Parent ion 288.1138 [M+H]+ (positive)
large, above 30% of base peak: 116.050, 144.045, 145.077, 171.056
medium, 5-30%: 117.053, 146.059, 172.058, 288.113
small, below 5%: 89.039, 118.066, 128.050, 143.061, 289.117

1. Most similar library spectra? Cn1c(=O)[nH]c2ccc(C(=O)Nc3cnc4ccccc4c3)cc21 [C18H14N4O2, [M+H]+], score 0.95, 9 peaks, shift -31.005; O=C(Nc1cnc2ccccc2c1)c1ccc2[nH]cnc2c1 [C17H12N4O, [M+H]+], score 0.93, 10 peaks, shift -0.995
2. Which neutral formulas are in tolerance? C18H13N3O (+2.3 ppm), C16H18NO2P (-3.5 ppm), C10H17F4N3S (-4.9 ppm); 32 CHNOPSFCl formulas within 10 ppm
3. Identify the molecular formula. C18H13N3O
4. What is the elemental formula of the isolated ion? C18H14N3O+
5. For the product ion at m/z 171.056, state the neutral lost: C8H7N
6. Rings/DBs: 14
7. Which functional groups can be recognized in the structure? amide; benzene ring; pyridine; indole
8. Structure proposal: O=C(Nc1cnc2ccccc2c1)c1cccc2[nH]ccc12
9. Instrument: Bruker timsTOF Pro 2
10. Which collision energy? 40 eV
11. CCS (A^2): 170.1
